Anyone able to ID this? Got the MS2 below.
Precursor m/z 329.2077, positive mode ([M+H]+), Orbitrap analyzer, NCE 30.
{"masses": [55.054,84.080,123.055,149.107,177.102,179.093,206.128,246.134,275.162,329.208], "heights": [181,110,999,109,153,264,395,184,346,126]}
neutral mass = 328.2012
precursor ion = C17H25N6O+
fragments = 275.162 C13H19N6O+; 206.128 C11H16N3O+; 123.055 C6H7N2O+
formula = C17H24N6O
groups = amide, piperidine, pyrazole
smiles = CCn1nccc1C(=O)N1CCCCC1c1nncn1CC1CC1
name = 2-[4-(CYCLOPROPYLMETHYL)-4H-1,2,4-TRIAZOL-3-YL]-1-(1-ETHYL-1H-PYRAZOLE-5-CARBONYL)PIPERIDINE
